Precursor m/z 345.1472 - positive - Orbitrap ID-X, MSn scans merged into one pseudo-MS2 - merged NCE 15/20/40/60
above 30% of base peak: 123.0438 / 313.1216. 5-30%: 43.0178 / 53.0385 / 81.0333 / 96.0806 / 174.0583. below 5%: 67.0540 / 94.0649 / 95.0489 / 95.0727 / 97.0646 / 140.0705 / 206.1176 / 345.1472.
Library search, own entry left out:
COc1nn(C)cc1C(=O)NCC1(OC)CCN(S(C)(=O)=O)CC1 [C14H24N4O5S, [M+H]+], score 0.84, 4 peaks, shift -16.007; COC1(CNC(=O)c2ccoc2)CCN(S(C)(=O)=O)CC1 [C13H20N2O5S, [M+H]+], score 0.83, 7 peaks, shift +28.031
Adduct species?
[M+H]+
What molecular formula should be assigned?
C15H24N2O5S
Write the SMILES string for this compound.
S(C)(=O)(=O)N1CCC(CNC(=O)c2cc(C)oc2C)(OC)CC1
